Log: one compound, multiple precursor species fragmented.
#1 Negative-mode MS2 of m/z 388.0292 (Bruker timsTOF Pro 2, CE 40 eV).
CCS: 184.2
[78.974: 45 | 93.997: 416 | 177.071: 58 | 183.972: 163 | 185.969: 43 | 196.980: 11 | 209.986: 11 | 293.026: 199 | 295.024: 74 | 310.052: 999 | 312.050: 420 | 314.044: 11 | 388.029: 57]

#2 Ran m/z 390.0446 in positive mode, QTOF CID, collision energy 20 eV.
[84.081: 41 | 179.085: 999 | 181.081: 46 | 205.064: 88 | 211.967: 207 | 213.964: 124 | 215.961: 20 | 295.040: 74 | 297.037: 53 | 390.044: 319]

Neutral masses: 389.0365 from 388.0292 as [M-H]-, 389.0373 from 390.0446 as [M+H]+.
From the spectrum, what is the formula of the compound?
C15H17Cl2N3O3S
Exercise: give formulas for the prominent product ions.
from the [M-H]- precursor, 310.052 C14H14Cl2N3O-; 293.026 C14H11Cl2N2O-; 183.972 C8H4Cl2N-; 93.997 CH4NO2S-; 78.974 HNO2S-
Enter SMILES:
CS(=O)(=O)NC1CCN(C(=O)c2[nH]c3ccc(Cl)cc3c2Cl)CC1
